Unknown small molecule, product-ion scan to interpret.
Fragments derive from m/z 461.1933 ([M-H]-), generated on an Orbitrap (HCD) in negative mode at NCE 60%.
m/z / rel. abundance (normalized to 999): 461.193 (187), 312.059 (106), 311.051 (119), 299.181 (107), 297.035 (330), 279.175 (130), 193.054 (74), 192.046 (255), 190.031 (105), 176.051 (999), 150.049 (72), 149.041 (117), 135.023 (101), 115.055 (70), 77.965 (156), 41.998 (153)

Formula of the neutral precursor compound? C24H31FN2O4S. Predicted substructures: amide, sulfonamide, benzene ring, aryl fluoride. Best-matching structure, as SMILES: O=C(NS(=O)(=O)N1CCC1)c1cc(C2CC2)c(OCC23CC4CC(CC(C4)C2)C3)cc1F.
